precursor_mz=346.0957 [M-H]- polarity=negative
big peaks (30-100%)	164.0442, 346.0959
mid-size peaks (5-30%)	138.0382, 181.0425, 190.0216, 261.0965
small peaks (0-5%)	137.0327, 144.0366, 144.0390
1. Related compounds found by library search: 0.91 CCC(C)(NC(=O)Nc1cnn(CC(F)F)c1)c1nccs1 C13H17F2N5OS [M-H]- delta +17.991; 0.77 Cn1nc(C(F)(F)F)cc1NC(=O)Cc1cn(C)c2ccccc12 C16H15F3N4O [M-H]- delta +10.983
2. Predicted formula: C13H16F3N5OS
3. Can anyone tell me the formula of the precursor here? C13H15F3N5OS-
4. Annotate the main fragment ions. 261.0965 C10H12F3N4O-; 164.0442 C5H5F3N3-; 138.0382 C7H8NS-
5. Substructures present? urea, pyrazole, thiazole, trifluoromethyl
6. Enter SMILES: CCC(C)(NC(=O)Nc1cnn(CC(F)(F)F)c1)c1nccs1
7. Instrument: Bruker timsTOF Pro 2
8. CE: 20 eV
9. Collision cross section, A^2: 179.6
